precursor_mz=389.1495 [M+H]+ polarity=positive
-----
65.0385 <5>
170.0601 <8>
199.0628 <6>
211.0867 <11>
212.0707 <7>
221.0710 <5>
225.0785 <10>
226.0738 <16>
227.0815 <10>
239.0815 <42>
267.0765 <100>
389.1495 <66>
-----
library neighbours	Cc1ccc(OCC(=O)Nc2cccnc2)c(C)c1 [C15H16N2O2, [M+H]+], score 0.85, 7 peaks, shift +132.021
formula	C23H20N2O4
fragments	267.0765 C15H11N2O3+, 239.0815 C14H11N2O2+, 226.0738 C13H10N2O2+
groups	amide, phenol, benzene ring
smiles	CCc1ccc(OCC(=O)Nc2ccc(-c3nc4ccccc4o3)c(O)c2)cc1
instrument	Orbitrap ID-X, MSn scans merged into one pseudo-MS2
collision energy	merged NCE 20/40/45/60
